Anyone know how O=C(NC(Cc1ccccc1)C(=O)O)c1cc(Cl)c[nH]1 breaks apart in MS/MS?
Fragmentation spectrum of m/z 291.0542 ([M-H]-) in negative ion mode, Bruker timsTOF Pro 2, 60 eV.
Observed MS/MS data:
98.987 (int. 0.15), 99.996 (int. 1.00), 103.055 (int. 0.05), 116.053 (int. 0.02), 124.991 (int. 0.17), 143.002 (int. 0.13)
CCS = 165.7
